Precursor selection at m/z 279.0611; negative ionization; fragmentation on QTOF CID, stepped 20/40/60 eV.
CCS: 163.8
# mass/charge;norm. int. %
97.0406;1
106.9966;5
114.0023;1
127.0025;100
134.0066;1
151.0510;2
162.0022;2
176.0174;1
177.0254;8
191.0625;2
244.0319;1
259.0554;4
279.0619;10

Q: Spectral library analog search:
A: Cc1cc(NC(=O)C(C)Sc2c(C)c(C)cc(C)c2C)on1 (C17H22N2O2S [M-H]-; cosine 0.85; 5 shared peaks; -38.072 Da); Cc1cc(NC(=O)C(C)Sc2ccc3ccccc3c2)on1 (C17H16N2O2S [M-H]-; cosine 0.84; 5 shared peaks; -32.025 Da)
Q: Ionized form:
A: [M-H]-
Q: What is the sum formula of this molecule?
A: C13H13FN2O2S
Q: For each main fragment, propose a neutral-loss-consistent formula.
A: 177.0254 C9H7NOS-; 127.0025 C6H4FS-; 106.9966 C6H3S-
Q: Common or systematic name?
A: 2-[(2-fluorophenyl)sulfanyl]-N-(3-methyl-1,2-oxazol-5-yl)propanamide
Q: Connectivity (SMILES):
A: Cc1cc(NC(=O)C(C)Sc2ccccc2F)on1
